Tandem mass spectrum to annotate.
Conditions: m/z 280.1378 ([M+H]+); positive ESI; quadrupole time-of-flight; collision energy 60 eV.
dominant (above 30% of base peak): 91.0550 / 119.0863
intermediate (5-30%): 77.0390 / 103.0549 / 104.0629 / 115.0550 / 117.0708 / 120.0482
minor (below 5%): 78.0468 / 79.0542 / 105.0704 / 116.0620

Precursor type [M+H]+; M(neutral) = 280.1378 - 1.0073 = 279.1305 Da.
Mass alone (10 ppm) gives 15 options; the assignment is C15H21NO2S, error +4.4 ppm, RDBE 6.
Fragment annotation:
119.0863 C9H11+, loss of C6H11NO2S
117.0708 C9H9+, loss of C6H13NO2S
115.0550 C9H7+, loss of C6H15NO2S
104.0629 C8H8+, loss of C7H14NO2S
103.0549 C8H7+, loss of C7H15NO2S
91.0550 C7H7+, loss of C8H15NO2S; benzyl/tropylium
77.0390 C6H5+, loss of C9H17NO2S; phenyl
The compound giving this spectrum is 4-[3-(2,4-dimethylphenyl)propanoyl]-1lambda4-thiomorpholin-1-one, C15H21NO2S, SMILES Cc1ccc(CCC(=O)N2CCS(=O)CC2)c(C)c1.
